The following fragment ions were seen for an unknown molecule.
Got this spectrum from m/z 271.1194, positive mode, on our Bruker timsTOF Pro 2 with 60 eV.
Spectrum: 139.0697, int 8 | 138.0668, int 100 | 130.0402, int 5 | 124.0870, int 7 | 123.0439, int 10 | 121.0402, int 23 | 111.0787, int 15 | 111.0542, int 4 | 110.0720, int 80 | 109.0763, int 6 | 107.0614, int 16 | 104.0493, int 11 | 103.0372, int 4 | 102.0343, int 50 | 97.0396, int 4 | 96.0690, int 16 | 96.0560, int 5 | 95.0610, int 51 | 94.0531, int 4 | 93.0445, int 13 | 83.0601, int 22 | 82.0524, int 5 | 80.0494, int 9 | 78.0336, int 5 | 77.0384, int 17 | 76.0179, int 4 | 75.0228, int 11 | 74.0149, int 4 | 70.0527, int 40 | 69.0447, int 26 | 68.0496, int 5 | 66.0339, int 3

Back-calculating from [M+H]+, 271.1194 - 1.0073 yields a neutral mass of 270.1121 Da.
22 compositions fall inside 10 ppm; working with C14H14N4O2 (+1.7 ppm; RDBE 10).
The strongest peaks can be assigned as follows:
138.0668 C6H8N3O+, loss of C8H7NO
121.0402 C6H5N2O+, loss of C8H10N2O
110.0720 C5H8N3+, loss of C9H7NO2
102.0343 C7H4N+, loss of C7H11N3O2
96.0690 C5H8N2+, loss of C9H7N2O2
95.0610 C5H7N2+, loss of C9H8N2O2
93.0445 C5H5N2+, loss of C9H10N2O2
83.0601 C4H7N2+, loss of C10H8N2O2
77.0384 C6H5+, loss of C8H10N4O2; phenyl
Parts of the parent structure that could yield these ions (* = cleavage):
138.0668 *C(=O)Nc1c(C)n[nH]c1C
110.0720 *Nc1c(C)n[nH]c1C
102.0343 *c1ccccc1C#N
96.0690 *c1c(C)n[nH]c1C
Compound: 2-(2-cyanophenoxy)-N-(3,5-dimethyl-1H-pyrazol-4-yl)acetamide. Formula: C14H14N4O2. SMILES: Cc1n[nH]c(C)c1NC(=O)COc1ccccc1C#N.
